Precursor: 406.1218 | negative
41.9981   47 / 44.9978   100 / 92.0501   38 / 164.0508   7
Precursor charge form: [M+HCOO]-
Which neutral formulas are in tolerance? C18H17F2N3O3 (-0.6 ppm), C14H26Cl2FNO4 (+3.6 ppm), C10H24N3O9P (-3.9 ppm); 46 CHNOPSFCl formulas within 5 ppm
Molecular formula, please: C18H17F2N3O3
Can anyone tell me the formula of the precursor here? C19H18F2N3O5-
Connectivity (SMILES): COc1cc(F)c(C2CNC(=O)C2NC(=O)Nc2ccccc2)c(F)c1
MS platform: Orbitrap ID-X
CE: NCE 60%
